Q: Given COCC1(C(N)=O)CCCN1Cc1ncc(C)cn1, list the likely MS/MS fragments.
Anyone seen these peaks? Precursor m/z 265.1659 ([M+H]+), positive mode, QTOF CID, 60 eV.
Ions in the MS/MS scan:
m_z <- c(68.049, 70.065, 80.050, 82.066, 94.065, 98.060, 107.060, 108.069, 109.076, 132.069, 145.076)
rel <- c(0.03, 0.10, 0.17, 0.05, 0.04, 1.00, 0.10, 0.10, 0.05, 0.04, 0.03)
label <- c("C4H6N+", "C4H8N+", "C5H6N+", "C5H8N+", "C6H8N+", "C5H8NO+", "C6H7N2+", "C6H8N2+", "C6H9N2+", "C8H8N2+", "C9H9N2+")
